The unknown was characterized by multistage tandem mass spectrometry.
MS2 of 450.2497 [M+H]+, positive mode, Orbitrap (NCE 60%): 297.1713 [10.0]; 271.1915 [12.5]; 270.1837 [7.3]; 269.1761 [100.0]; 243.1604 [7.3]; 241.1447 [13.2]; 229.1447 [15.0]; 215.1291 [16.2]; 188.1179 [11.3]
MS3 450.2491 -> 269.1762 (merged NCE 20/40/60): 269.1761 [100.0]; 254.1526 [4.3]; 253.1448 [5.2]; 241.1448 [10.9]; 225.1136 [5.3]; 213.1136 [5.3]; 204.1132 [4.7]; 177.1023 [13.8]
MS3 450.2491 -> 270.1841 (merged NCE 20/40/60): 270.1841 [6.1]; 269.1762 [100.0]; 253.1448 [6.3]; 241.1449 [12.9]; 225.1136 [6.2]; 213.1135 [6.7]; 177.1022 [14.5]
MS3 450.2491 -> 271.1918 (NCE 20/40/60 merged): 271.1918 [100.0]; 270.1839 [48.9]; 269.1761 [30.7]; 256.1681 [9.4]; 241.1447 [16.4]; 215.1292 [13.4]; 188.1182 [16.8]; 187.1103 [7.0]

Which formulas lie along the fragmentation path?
C25H32N5O3+ -(C9H11NO3)-> C16H21N4+
C25H32N5O3+ -(C9H9NO3)-> C16H23N4+
Provide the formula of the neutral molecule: C25H31N5O3. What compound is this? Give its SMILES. CCc1nc2cc(N3CCCC(C(=O)Nc4ccc(OC)cc4OC)C3)cnc2nc1CC. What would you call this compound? 1-{2,3-DIETHYLPYRIDO[2,3-B]PYRAZIN-7-YL}-N-(2,4-DIMETHOXYPHENYL)PIPERIDINE-3-CARBOXAMIDE.
